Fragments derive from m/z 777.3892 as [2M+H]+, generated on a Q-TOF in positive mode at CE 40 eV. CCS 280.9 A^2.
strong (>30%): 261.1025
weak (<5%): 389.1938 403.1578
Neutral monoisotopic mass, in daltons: 388.1899. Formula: C23H24N4O2. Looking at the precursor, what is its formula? C46H49N8O4+. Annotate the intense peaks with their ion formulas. 261.1025 C17H13N2O+. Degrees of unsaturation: 14. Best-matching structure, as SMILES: CC(=O)N1CCN(Cc2ccc(NC(=O)c3nccc4ccccc34)cc2)CC1. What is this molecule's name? N-{4-[(4-acetylpiperazin-1-yl)methyl]phenyl}isoquinoline-1-carboxamide.
